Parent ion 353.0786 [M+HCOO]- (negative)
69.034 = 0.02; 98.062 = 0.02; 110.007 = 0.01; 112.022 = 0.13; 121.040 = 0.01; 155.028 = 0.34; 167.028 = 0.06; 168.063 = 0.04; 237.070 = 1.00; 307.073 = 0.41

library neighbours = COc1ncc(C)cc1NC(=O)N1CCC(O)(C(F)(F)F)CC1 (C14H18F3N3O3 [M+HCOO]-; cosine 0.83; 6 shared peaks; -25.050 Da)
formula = C12H15F3N2O2S
neutral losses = CH2O2 (formic acid from the adduct) to 307.073
smiles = O=C(NCc1cccs1)N1CCC(O)(C(F)(F)F)CC1
name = 4-hydroxy-N-[(thiophen-2-yl)methyl]-4-(trifluoromethyl)piperidine-1-carboxamide
instrument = Bruker timsTOF Pro 2
collision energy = stepped 20/40/60 eV
ccs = 172.7
